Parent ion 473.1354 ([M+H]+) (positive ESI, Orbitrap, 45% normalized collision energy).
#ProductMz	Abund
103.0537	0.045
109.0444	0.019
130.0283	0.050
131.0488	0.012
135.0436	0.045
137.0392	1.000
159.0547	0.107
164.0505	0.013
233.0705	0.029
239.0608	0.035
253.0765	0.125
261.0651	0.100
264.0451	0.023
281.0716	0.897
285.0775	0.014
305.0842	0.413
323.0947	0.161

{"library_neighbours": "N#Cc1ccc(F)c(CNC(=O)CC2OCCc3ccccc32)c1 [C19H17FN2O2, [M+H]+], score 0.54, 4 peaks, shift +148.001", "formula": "C22H16F4N6O2", "precursor_ion": "C22H17F4N6O2+", "fragments": "281.0716 C16H10FN2O2+, 159.0547 C9H7N2O+, 137.0392 C8H6FO+", "groups": "amide, benzene ring, trifluoromethyl, aryl fluoride", "smiles": "O=C(c1cc(Cc2n[nH]c(=O)c3ccccc23)ccc1F)N1CCn2nc(C(F)(F)F)nc2C1", "name": "Fluzoparib"}
